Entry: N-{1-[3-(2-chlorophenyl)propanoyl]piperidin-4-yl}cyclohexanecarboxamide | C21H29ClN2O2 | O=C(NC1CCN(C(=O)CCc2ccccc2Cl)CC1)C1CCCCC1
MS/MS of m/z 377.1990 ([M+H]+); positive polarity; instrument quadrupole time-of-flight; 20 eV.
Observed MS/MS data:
strong (>30%): 267.126 377.199
medium (5-30%): 211.181 250.100
weak (<5%): 83.086 84.082
CCS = 193.0
